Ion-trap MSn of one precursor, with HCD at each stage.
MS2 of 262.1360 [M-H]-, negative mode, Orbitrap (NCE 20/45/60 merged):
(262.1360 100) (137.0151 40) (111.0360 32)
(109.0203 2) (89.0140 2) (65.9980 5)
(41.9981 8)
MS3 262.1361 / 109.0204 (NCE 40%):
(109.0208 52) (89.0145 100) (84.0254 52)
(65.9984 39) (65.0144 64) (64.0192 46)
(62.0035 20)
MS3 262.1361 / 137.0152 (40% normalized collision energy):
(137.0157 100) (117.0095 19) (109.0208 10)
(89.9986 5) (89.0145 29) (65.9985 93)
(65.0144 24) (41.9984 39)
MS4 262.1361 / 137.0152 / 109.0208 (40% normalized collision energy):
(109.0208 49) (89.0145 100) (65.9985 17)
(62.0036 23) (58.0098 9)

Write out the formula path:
C14H17FN3O-, minus C9H15NO gives C5H2FN2-
C14H17FN3O-, minus C8H15N gives C6H2FN2O-, minus CO gives C5H2FN2-
{"formula": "C14H18FN3O", "smiles": "O=C(Nc1ccc(F)nc1)N1CC2CCCC(C2)C1"}
